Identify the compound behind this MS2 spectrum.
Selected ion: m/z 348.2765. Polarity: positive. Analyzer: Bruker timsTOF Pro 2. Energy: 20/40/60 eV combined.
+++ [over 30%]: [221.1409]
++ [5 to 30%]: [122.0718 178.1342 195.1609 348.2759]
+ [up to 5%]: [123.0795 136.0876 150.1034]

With [M+H]+ as the ion type, we get M = 348.2765 - 1.0073 = 347.2692.
10 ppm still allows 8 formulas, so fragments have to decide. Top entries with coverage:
C16H34FN5O2 -1.2 ppm, 76%
C19H33N5O +2.1 ppm, 100%
C17H38N3O2P -2.7 ppm, 78%
The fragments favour C19H33N5O (+2.1 ppm; RDBE 6).
Main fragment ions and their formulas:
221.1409 C11H17N4O+, loss of C8H17N
195.1609 C10H19N4+, loss of C9H15NO
178.1342 C10H16N3+, loss of C9H18N2O
136.0876 C7H10N3+, loss of C12H24N2O
123.0795 C8H11O+, loss of C11H23N5
122.0718 C6H8N3+, loss of C13H26N2O
Annotation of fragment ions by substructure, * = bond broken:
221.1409 *C(=O)NCCCc1nnc2n1CCCCC2
195.1609 *NCCCc1nnc2n1CCCCC2
178.1342 *CCCc1nnc2n1CCCCC2
136.0876 *c1nnc2n1CCCCC2
Solution: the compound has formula C19H33N5O and SMILES C1CCCCn2c1nnc2CCCNC(=O)NC1CCCC(C)CC1.
